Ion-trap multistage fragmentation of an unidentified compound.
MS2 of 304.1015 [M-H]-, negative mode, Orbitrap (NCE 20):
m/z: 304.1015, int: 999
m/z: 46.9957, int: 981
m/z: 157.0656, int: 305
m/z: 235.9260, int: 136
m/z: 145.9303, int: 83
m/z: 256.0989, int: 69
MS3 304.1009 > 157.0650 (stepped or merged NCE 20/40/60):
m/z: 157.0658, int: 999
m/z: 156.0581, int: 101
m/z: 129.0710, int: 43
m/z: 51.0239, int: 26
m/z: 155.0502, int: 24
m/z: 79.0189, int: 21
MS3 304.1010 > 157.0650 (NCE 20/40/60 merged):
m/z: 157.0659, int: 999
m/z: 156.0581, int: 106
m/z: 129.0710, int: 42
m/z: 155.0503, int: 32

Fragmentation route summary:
C16H18NO3S- -(C5H9NO2S)-> C11H9O-
C16H18NO3S- -(C5H9NO2S)-> C11H9O-
FORMULA: C16H19NO3S
SMILES: c1ccc(-c2ccc(CNC(CCSC)C(=O)O)o2)cc1
NAME: N-[(5-phenylfuran-2-yl)methyl]methionine
